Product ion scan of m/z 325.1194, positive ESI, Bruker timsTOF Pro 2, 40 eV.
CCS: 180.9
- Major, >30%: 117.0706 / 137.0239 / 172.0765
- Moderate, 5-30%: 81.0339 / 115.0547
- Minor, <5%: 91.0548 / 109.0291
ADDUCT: [M+H]+
PRECURSOR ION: C18H17N2O4+
FORMULA: C18H16N2O4
RDBE: 12
GROUPS: amide; phenol; benzene ring
SMILES: CC(NC(=O)c1ccc(O)cc1O)c1ncc(-c2ccccc2)o1
